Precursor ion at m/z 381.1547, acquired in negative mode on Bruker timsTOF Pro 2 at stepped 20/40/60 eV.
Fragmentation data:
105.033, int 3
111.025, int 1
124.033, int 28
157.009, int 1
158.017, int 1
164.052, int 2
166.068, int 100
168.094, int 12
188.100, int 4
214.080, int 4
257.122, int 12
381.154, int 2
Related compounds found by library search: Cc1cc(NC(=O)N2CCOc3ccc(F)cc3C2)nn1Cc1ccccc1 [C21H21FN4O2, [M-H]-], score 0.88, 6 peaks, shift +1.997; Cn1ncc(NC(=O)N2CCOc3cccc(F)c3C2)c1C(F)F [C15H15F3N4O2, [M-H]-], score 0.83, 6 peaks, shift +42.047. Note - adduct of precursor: [M-H]-. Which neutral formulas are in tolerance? C18H21F3N4O2 (+0.8 ppm), C21H20F2N4O (+3.8 ppm), C14H26N2O10 (+8.5 ppm), C16H23FN6O2S (+8.5 ppm); 92 CHNOPSFCl formulas within 10 ppm. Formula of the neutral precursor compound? C18H21F3N4O2. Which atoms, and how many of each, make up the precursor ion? C18H20F3N4O2-. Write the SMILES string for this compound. CC(C)Cn1cc(NC(=O)N2CCOc3cc(F)ccc3C2)c(C(F)F)n1.
